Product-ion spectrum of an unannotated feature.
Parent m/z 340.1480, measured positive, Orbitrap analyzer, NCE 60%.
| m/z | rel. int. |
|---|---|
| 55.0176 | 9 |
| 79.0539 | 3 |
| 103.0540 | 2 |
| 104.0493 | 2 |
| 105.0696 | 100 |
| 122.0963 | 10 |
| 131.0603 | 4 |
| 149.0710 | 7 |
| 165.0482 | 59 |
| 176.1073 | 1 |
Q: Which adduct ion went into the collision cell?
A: [M+H]+
Q: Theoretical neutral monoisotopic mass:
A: 339.1405
Q: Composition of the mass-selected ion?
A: C19H22N3OS+
Q: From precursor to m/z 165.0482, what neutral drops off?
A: C11H13NO
Q: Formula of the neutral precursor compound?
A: C19H21N3OS
Q: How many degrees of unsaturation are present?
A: 11
Q: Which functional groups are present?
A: amide; nitrile; thioether; benzene ring; pyridine
Q: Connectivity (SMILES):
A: c1(CCNC(=O)CCSc2nc(C)cc(C)c2C#N)ccccc1
